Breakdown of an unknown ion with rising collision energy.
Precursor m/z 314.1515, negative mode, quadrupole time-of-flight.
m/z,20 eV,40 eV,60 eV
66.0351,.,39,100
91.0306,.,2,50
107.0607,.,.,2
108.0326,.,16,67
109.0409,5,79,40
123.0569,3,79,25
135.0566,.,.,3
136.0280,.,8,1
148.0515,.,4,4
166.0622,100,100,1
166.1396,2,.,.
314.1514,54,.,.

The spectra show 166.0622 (C7H8N3O2-) as the strongest signal at low energy, with 66.0351 (C4H4N-) taking its place at high energy.
- Which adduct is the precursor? [M-H]-
- Exercise: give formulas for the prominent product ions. 166.0622 C7H8N3O2-, 123.0569 C6H7N2O-, 109.0409 C5H5N2O-, 108.0326 C5H4N2O-, 91.0306 C5H3N2-, 66.0351 C4H4N-
- Candidate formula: C17H21N3O3
- What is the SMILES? C(N)(=O)c1c[nH]c(C(=O)N(C)C(C)Cc2ccc(OC)cc2)c1
